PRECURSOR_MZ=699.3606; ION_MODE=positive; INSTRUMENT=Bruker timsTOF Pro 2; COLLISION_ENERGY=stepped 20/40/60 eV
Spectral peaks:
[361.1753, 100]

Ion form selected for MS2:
[2M+Na]+
Monoisotopic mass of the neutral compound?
338.1855
Composition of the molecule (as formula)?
C18H22N6O
Structure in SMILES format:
CC(C)n1ncnc1CNC(=O)c1ccn(CCc2ccccc2)n1
